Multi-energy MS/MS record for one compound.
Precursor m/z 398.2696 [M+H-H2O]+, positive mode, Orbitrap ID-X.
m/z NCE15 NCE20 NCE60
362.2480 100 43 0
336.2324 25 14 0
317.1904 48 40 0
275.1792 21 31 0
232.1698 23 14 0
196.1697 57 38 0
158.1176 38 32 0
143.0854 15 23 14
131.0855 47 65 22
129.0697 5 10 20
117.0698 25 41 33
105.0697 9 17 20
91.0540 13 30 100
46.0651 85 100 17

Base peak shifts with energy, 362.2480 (C25H32NO+) first, then 91.0540 (C7H7+) at the top of the ramp.
Neutral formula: C25H37NO4. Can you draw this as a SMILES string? C(=CCC1C(O)CC(O)C1C=CC(O)CCc1ccccc1)CCCC(=O)NCC. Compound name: Bimatoprost.
